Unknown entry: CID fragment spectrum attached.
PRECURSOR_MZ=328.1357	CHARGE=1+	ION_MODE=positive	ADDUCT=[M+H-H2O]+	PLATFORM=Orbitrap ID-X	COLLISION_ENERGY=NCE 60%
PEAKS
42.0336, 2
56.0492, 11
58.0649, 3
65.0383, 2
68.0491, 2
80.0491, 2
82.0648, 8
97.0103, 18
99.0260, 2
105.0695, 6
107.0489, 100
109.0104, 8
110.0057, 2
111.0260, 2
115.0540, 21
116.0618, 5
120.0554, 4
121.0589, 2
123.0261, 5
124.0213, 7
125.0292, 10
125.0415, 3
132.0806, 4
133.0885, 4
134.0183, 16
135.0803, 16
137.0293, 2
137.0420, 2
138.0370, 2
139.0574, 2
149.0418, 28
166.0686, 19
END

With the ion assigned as [M+H-H2O]+, the free molecule has mass 328.1357 + 17.0033 = 345.1390.
Entry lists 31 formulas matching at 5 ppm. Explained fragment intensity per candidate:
C13H24N5O2PS +0.5 ppm, 99%
C9H21F2N7O3S -1.4 ppm, 82%
C12H20FN7O2S +1.9 ppm, 99%
C19H23NO3S -2.5 ppm, 98%
C10H25FN5O3PS -2.9 ppm, 82%
Fragment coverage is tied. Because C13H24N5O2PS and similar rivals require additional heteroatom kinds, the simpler C19H23NO3S is chosen (-2.5 ppm; RDBE 9).
Which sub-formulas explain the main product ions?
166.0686 C9H12NS+, loss of C10H10O2
149.0418 C9H9S+, loss of C10H13NO2
115.0540 C9H7+, loss of C10H15NO2S
107.0489 C7H7O+, loss of C12H15NOS; hydroxybenzyl
97.0103 C5H5S+, loss of C14H17NO2
The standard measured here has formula C19H23NO3S and structure CCOc1ccc(CC(=O)NCC(O)(c2cccs2)C2CC2)cc1.
